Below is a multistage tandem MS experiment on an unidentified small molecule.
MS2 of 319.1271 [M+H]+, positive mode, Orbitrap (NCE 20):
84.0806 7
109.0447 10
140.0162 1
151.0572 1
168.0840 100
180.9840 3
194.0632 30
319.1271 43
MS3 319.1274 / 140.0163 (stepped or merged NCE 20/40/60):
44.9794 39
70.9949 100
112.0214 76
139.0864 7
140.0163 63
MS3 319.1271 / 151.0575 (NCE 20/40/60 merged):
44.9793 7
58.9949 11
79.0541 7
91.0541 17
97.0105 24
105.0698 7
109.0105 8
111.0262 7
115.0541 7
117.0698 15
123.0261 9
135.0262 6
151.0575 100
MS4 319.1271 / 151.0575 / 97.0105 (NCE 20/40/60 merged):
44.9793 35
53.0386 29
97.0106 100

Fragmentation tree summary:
C17H20FN2OS+, minus C8H9FN2O gives C9H11S+, minus C4H6 gives C5H5S+
formula	C17H19FN2OS
smiles	O=C(NCc1ccc(F)cc1)N1CCC(c2cccs2)CC1
